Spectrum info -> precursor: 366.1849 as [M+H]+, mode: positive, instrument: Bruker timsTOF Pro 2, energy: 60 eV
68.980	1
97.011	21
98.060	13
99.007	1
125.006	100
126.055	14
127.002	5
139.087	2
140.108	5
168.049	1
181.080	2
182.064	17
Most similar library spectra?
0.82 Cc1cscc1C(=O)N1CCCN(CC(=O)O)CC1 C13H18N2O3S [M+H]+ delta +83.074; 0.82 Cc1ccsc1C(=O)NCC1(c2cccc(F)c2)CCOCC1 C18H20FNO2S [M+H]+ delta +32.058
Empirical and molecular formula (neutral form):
C18H27N3O3S
Major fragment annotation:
182.064 C9H12NOS+; 140.108 C8H14NO+; 126.055 C6H8NO2+; 125.006 C6H5OS+; 98.060 C5H8NO+; 97.011 C5H5S+
Suggested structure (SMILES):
Cc1cscc1C(=O)N(C)CCN(C(=O)C1CC(=O)N(C)C1)C(C)C
